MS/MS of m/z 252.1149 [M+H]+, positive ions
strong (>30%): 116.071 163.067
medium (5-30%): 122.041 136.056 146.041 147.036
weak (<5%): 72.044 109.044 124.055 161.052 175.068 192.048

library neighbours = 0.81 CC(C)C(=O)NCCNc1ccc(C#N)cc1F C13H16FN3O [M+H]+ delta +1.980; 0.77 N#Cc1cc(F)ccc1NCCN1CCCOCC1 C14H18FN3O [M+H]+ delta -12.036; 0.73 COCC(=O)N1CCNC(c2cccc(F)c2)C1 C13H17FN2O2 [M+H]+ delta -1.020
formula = C12H14FN3O2
fragments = 163.067 C9H8FN2+, 147.036 C8H4FN2+, 116.071 C5H10NO2+
smiles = COCC(=O)NCCNc1cccc(F)c1C#N
instrument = Bruker timsTOF Pro 2
collision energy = 40 eV
ccs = 153.8
